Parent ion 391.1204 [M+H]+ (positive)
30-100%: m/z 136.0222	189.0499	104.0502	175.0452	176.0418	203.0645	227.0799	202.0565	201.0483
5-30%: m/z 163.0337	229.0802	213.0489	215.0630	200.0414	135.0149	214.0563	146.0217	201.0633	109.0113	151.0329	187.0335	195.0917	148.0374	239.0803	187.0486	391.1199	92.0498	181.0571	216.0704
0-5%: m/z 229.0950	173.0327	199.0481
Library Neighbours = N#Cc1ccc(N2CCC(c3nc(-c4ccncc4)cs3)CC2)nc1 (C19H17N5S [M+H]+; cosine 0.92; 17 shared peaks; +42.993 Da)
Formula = C19H17F3N4S
Fragments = 227.0799 C11H10F3N2+, 203.0645 C11H11N2S+, 201.0483 C11H9N2S+, 136.0222 C7H6NS+, 104.0502 C7H6N+
Smiles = FC(F)(F)c1ccnc(N2CCC(c3nc(-c4ccncc4)cs3)CC2)c1
Instrument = Bruker timsTOF Pro 2
Collision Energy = 60 eV
Ccs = 192.1
